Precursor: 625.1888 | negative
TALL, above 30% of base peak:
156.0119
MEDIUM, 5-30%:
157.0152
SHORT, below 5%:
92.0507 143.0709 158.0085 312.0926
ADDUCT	[2M-H]-
NEUTRAL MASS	313.0984
FORMULA	C14H19NO5S
SMILES	C1CC(C(CNS(=O)(=O)c2ccccc2)C(=O)O)CCO1
INSTRUMENT	Bruker timsTOF Pro 2
COLLISION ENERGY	60 eV
CCS	237.7
